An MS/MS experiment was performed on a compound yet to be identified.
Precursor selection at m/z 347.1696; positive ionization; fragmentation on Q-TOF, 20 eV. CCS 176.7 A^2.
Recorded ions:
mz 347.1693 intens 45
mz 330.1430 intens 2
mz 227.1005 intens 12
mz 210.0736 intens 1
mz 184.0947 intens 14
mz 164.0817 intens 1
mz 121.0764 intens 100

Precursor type [M+H]+; M(neutral) = 347.1696 - 1.0073 = 346.1623 Da.
Formula: C15H21F3N4O2, +1.9 ppm, RDBE 6 (one of 59 candidates at 10 ppm).
Annotated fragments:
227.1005 C8H14F3N2O2+, loss of C7H8N2
184.0947 C7H13F3NO+, loss of C8H9N3O
121.0764 C7H9N2+, loss of C8H13F3N2O2
Substructure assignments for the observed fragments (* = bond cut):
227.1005 *NC(=O)N1CCCC(O)(C(F)(F)F)CC1
184.0947 *N1CCCC(O)(C(F)(F)F)CC1
121.0764 *C1CCCc2cn[nH]c21
Hit: 4-hydroxy-N-(4,5,6,7-tetrahydro-1H-indazol-7-yl)-4-(trifluoromethyl)azepane-1-carboxamide, C15H21F3N4O2, O=C(NC1CCCc2cn[nH]c21)N1CCCC(O)(C(F)(F)F)CC1
